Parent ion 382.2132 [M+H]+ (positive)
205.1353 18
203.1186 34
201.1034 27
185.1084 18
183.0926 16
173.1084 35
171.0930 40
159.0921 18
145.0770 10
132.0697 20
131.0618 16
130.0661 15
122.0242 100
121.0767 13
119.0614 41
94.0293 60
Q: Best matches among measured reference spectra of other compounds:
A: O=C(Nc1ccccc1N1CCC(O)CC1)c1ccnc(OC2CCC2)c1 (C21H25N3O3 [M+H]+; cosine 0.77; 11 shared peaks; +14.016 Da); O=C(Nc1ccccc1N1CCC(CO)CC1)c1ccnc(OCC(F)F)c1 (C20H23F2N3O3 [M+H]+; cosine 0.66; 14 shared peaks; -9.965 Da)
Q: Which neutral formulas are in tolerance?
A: C17H30F3N3OS (-0.6 ppm), C22H27N3O3 (+1.8 ppm), C19H34ClF2NS (-2.4 ppm), C20H24FN7 (-4.7 ppm), C10H24F5N9O (+9.2 ppm); 50 CHNOPSFCl formulas within 10 ppm
Q: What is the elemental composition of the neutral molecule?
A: C22H27N3O3
Q: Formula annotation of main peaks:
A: 203.1186 C12H15N2O+, 201.1034 C12H13N2O+, 173.1084 C11H13N2+, 171.0930 C11H11N2+, 132.0697 C8H8N2+, 122.0242 C6H4NO2+, 119.0614 C7H7N2+, 94.0293 C5H4NO+
Q: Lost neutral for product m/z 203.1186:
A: C10H13NO2
Q: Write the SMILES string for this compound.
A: c1ccc(N2CCC(CO)CC2)c(NC(=O)c2ccnc(OC3CCC3)c2)c1
Q: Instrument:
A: Bruker timsTOF Pro 2
Q: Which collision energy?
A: 60 eV
Q: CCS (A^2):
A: 201.4
